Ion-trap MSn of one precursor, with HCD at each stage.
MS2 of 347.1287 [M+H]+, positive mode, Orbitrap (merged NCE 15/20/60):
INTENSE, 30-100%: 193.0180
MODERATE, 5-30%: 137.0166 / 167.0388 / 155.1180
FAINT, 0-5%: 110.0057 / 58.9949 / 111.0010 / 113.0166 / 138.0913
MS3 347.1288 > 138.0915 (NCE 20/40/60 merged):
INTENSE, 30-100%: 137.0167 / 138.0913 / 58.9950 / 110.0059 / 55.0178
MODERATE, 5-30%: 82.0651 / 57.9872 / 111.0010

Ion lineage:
C15H19N6O2S+ -(C7H7N5OS)-> C8H12NO+
- Give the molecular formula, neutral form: C15H18N6O2S
- Can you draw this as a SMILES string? O=C1CCC(NC(=O)Nc2cn[nH]c2-c2nccs2)C2(CCC2)N1
